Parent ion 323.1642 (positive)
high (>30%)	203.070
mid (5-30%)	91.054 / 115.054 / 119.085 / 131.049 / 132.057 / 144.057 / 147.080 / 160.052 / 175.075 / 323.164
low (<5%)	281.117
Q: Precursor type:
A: [M+H]+
Q: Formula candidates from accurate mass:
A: C21H22O3 (+0.1 ppm), C11H20F2N6O3 (+1.3 ppm), C16H23ClN4O (+2.7 ppm), C15H23N4O2P (+3.3 ppm), C16H22F4O2 (+4.1 ppm); 19 CHNOPSFCl formulas within 5 ppm
Q: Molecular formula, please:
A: C21H22O3
Q: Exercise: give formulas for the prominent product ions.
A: 203.070 C12H11O3+; 175.075 C11H11O2+; 91.054 C7H7+
Q: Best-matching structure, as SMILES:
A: c1ccccc1Cc1c(C)c2ccc(OC(C)C)c(C)c2oc1=O
Q: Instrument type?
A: Orbitrap ID-X, MSn scans merged into one pseudo-MS2
Q: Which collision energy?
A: merged NCE 20/30/40/60
